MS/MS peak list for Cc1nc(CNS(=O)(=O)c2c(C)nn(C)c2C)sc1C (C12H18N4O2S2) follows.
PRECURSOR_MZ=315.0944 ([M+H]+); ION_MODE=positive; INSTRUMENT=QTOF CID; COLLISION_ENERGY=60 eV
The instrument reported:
| M/Z | Intensity | Ion |
| --- | --- | --- |
| 70.996 | 26 |  |
| 82.066 | 3 |  |
| 85.011 | 18 |  |
| 86.019 | 91 |  |
| 99.027 | 6 |  |
| 109.077 | 5 | C6H9N2+ |
| 111.093 | 27 | C6H11N2+ |
| 114.038 | 3 | C5H8NS+ |
| 126.038 | 100 | C6H8NS+ |
